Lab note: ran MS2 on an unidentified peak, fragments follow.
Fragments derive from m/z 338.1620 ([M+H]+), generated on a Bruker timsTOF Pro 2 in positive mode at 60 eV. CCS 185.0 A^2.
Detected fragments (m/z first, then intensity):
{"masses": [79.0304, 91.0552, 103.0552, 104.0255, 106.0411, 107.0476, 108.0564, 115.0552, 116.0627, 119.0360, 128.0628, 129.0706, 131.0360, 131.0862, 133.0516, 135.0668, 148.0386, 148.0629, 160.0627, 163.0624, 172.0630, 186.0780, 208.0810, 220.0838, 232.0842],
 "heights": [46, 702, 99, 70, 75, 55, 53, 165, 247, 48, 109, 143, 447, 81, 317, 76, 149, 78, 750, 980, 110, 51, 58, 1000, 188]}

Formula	C18H19N5O2
Smiles	C1C(c2ccccc2)CCN1c1ncnc2c1cnn2CC(=O)OC
